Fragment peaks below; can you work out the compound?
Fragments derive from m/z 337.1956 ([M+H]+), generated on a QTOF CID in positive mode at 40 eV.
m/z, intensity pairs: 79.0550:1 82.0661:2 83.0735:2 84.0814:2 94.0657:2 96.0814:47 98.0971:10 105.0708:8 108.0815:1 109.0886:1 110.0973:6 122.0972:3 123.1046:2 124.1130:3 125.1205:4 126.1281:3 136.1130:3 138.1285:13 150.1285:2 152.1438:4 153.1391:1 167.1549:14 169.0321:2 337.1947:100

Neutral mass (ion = [M+H]+): 337.1956 - 1.0073 = 336.1883 Da.
formula_candidates=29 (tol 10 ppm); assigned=C18H28N2O2S; error=+3.5 ppm; rdbe=6
Given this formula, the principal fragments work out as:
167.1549 C10H19N2+, loss of C8H10O2S
138.1285 C9H16N+, loss of C9H13NO2S
105.0708 C8H9+, loss of C10H20N2O2S
98.0971 C6H12N+, loss of C12H17NO2S
96.0814 C6H10N+, loss of C12H19NO2S
Interpreted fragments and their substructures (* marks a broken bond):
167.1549 *N1CCC(C2CCN(C)CC2)C1
105.0708 *c1ccccc1CC
98.0971 *C1CCN(C)CC1
96.0814 *C1CCN(C)CC1
Verdict: CCc1ccccc1S(=O)(=O)N1CCC(C2CCN(C)CC2)C1 (formula C18H28N2O2S).
